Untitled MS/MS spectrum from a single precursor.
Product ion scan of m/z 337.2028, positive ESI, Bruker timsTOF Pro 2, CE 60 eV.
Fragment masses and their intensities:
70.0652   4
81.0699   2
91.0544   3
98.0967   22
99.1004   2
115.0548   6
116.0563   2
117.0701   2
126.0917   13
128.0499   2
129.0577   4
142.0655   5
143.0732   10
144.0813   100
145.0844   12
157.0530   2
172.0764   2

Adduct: [M+H]+
Formula: C20H24N4O
Smiles: Cc1ccc2c(CC(=O)N3CCCCC3Cn3cccn3)c[nH]c2c1
